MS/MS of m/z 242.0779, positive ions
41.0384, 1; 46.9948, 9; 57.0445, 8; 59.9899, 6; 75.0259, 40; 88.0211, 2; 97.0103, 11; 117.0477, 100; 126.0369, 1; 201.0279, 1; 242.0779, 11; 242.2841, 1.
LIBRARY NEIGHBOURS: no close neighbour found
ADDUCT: [M+H]+
NEUTRAL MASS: 241.0707
FORMULA: C10H15N3S2
RDBE: 5
SMILES: CCSC1=NCN(Cc2cccs2)CN1
INSTRUMENT: Orbitrap ID-X
COLLISION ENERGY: merged NCE 15/20/60
